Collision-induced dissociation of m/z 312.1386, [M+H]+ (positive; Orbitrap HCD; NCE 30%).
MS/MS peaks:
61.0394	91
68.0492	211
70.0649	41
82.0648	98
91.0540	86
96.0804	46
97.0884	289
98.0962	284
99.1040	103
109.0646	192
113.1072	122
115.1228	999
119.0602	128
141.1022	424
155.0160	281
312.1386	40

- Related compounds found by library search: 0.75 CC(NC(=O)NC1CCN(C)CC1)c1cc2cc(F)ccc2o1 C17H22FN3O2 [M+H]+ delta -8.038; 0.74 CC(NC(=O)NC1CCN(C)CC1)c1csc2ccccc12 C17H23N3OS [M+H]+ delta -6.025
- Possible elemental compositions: C11H22FN3O4S (-0.6 ppm), C14H21N3O3S (+3.1 ppm), C12H23F2N3S2 (+3.8 ppm), C12H18FN7S (-4.9 ppm); 18 CHNOPSFCl formulas within 5 ppm
- MolecularFormula: C14H21N3O3S
- Fragment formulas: 155.0160 C7H7O2S+, 141.1022 C7H13N2O+, 115.1228 C6H15N2+, 113.1072 C6H13N2+, 99.1040 C6H13N+, 98.0962 C6H12N+, 97.0884 C6H11N+, 68.0492 C4H6N+
- For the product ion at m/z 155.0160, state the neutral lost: C7H15N3O
- functional_groups: sulfonamide; urea; benzene ring
- Structural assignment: Cc1ccc(S(=O)(=O)NC(=O)NN2CCCCCC2)cc1
- Chemical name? tolazamide
